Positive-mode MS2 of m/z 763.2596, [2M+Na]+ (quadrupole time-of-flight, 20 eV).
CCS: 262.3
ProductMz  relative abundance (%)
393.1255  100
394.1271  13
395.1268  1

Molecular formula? C20H22N2O3S
